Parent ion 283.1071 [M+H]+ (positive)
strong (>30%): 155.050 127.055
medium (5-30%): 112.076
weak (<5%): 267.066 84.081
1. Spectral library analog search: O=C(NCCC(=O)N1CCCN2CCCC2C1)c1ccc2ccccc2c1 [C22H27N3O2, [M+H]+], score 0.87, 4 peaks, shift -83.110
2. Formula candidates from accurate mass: C16H14N2O3 (-2.2 ppm), C11H23ClN2S2 (+2.5 ppm), C16H17ClF2 (+4.0 ppm), C11H17F3N2OS (-5.5 ppm), C15H19ClO3 (-8.7 ppm); 30 CHNOPSFCl formulas within 10 ppm
3. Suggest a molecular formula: C16H14N2O3
4. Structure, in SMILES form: O=C1CCC(NC(=O)c2ccc3ccccc3c2)C(=O)N1
5. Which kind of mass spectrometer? Bruker timsTOF Pro 2
6. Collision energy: 40 eV
7. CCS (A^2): 164.3
